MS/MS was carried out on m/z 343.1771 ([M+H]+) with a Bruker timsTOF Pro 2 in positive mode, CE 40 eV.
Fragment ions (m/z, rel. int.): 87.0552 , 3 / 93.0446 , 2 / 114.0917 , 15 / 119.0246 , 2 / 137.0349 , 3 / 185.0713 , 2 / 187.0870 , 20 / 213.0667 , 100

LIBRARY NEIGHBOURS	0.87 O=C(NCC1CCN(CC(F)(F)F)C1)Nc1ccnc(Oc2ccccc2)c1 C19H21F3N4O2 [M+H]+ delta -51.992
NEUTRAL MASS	342.1692
CANDIDATE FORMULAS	C18H22N4O3 (+1.8 ppm), C10H26N6O5S (+3.8 ppm), C12H24F2N4O5 (-4.8 ppm); 48 CHNOPSFCl formulas within 10 ppm
FORMULA	C18H22N4O3
SMILES	CC(C)C(=O)NCCNC(=O)Nc1ccnc(Oc2ccccc2)c1
